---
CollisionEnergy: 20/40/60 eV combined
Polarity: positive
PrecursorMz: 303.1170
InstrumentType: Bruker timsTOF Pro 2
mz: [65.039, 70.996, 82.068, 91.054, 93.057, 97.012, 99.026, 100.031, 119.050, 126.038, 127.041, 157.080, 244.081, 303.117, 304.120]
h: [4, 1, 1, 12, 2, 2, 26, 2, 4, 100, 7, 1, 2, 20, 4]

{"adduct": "[M+H]+", "formula": "C16H18N2O2S", "smiles": "c12ccccc1OC(C(=O)N(C)Cc1ncc(CC)s1)C2"}
